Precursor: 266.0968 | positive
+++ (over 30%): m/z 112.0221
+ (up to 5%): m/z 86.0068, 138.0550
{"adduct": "[M+H]+", "candidate_formulas": "C10H20NO3PS (-2.4 ppm), C17H12FNO (-2.9 ppm), C12H15N3O2S (+3.9 ppm); 24 CHNOPSFCl formulas within 10 ppm", "formula": "C12H15N3O2S", "fragments": "112.0221 C5H6NS+", "smiles": "CC(C)c1cc(C(=O)NC(C)c2nccs2)on1", "name": "3-(propan-2-yl)-N-[(1S)-1-(1,3-thiazol-2-yl)ethyl]-1,2-oxazole-5-carboxamide", "instrument": "Bruker timsTOF Pro 2", "collision_energy": "40 eV"}
